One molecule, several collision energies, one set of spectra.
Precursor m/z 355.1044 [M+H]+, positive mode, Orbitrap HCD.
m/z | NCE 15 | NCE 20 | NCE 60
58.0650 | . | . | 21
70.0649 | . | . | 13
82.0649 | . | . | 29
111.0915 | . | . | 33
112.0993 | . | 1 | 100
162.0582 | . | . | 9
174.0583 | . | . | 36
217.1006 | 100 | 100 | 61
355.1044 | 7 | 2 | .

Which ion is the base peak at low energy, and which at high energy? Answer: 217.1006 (C9H17N2O2S+) and 112.0993 (C6H12N2+), respectively.
fragments: 217.1006 C9H17N2O2S+; 174.0583 C7H12NO2S+; 112.0993 C6H12N2+; 111.0915 C6H11N2+; 82.0649 C5H8N+; 70.0649 C4H8N+; 58.0650 C3H8N+
formula: C12H17F3N4O3S
smiles: C1CCN(S(=O)(=O)C2CC2)CCN1Cc1nnc(C(F)(F)F)o1
name: 1-(cyclopropanesulfonyl)-4-{[5-(trifluoromethyl)-1,3,4-oxadiazol-2-yl]methyl}-1,4-diazepane
